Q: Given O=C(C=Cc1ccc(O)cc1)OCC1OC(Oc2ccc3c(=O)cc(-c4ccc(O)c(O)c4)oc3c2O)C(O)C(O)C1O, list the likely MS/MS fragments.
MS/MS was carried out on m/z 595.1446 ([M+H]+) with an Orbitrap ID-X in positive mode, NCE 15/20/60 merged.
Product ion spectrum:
119.0493 8
147.0439 47
153.0183 17
161.0235 11
165.0546 5
185.0600 4
213.0551 4
231.0656 9
241.0499 10
287.0554 100
291.0868 5
309.0974 10
